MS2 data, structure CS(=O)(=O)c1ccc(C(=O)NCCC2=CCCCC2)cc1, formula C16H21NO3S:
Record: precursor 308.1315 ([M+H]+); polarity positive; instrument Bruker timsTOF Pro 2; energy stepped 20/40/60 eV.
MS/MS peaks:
DOMINANT (30-100%): 109.1016 [C8H13+] / 121.0289 / 183.0117 [C8H7O3S+] / 200.0384 [C8H10NO3S+] / 308.1324 [C16H22NO3S+]
INTERMEDIATE (5-30%): 67.0544 [C5H7+] / 81.0701 [C6H9+] / 93.0339 [C6H5O+] / 185.0077 / 212.0381 [C9H10NO3S+]
MINOR (0-5%): 65.0392 [C5H5+] / 157.0332 [C7H9O2S+]
Collision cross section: 178.5
